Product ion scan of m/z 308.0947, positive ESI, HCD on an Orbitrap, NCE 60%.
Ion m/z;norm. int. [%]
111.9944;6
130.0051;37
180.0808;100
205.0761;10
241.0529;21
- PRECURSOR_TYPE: [M+H-H2O]+
- Formulas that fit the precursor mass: C8H14ClF2N9O (+0.6 ppm), C18H16ClN3O (-0.6 ppm), C13H13F2N5O3 (-2.0 ppm), C14H17FN3O3P (-3.6 ppm), C8H16F5N5OS (-4.9 ppm); 25 CHNOPSFCl formulas within 5 ppm
- Which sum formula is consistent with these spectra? C18H16ClN3O
- What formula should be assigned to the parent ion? C18H15ClN3+
- how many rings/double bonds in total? 12
- What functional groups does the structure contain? amide; benzene ring; pyridine; aryl chloride
- Suggested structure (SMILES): N(C(=O)CC(c1ccccc1)n1cccc1)c1ccc(Cl)cn1
